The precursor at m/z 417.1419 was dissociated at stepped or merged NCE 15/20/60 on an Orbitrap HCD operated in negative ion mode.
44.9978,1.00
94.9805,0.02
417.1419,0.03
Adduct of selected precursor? [M+HCOO]-. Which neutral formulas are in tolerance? C24H18F2N2 (-0.3 ppm), C14H25FO10 (+1.4 ppm), C12H26Cl2N6O3 (-1.7 ppm), C15H24ClF3N2O3 (+2.5 ppm), C19H16N8O (-2.7 ppm); 47 CHNOPSFCl formulas within 5 ppm. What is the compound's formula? C19H16N8O. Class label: Organoheterocyclic compounds > Quinolines and derivatives. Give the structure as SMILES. OCCn1cc(-c2cnc3nnn(Cc4ccc5ncccc5c4)c3n2)cn1.
